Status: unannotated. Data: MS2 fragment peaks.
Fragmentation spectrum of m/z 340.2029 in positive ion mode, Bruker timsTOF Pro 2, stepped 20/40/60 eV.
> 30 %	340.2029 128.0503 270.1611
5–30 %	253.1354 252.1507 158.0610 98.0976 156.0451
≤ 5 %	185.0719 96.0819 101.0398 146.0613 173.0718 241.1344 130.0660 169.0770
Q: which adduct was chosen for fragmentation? [M+H]+
What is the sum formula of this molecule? C20H25N3O2
So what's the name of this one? N-{[1-(quinoline-2-carbonyl)piperidin-3-yl]methyl}butanamide
Structure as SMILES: CCCC(=O)NCC1CCCN(C(=O)c2ccc3ccccc3n2)C1
